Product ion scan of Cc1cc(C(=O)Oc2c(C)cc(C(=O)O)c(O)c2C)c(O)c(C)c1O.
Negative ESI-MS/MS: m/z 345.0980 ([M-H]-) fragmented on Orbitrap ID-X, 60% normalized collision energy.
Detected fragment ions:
# intense (above 30% of base peak)
119.0504 [C8H7O-], 137.0609 [C8H9O2-]
# moderate (5-30%)
55.0189, 93.0711 [C7H9-], 163.0403 [C9H7O3-], 181.0507 [C9H9O4-]
# faint (below 5%)
41.0032, 81.0346
